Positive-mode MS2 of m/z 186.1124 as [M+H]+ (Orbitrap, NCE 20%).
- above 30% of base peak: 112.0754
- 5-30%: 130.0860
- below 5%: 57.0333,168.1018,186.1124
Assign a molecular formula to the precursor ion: C9H16NO3+. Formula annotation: C9H15NO3. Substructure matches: carboxylic acid; amide. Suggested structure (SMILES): C1CC(NC(=O)CC)CC1C(=O)O.
